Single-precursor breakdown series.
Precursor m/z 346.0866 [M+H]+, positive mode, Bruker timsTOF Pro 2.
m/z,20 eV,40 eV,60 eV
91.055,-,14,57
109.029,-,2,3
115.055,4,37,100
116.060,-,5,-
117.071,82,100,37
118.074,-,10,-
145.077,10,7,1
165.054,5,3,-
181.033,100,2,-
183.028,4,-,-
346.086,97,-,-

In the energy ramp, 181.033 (C9H9O2S+) starts as the base peak and 115.055 (C9H7+) ends as it.
{"fragments": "181.033 C9H9O2S+, 117.071 C9H9+, 115.055 C9H7+, 91.055 C7H7+", "formula": "C16H15N3O4S", "smiles": "Cc1occc1-c1nnc(NS(=O)(=O)c2ccc3c(c2)CCC3)o1", "name": "N-[5-(2-methylfuran-3-yl)-1,3,4-oxadiazol-2-yl]-2,3-dihydro-1H-indene-5-sulfonamide"}
